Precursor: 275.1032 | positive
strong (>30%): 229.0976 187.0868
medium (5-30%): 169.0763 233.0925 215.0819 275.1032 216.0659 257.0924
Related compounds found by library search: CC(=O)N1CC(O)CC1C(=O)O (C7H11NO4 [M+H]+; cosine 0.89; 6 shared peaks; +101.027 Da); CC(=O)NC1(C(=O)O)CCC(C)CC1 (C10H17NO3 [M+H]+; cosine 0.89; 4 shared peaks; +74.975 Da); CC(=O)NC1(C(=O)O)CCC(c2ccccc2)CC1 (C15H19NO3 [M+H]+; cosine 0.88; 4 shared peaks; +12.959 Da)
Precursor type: [M+H]+
Assigned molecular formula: C14H14N2O4
Can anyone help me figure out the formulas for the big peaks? 233.0925 C12H13N2O3+, 229.0976 C13H13N2O2+, 215.0819 C12H11N2O2+, 187.0868 C11H11N2O+, 169.0763 C11H9N2+
How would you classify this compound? Amino acids, peptides, and analogues
Moieties: carboxylic acid, amide
Suggested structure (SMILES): CC(=O)NC(Cc1c[nH]c2ccccc(=O)c12)C(=O)O
Instrument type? Orbitrap ID-X
Which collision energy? NCE 20%
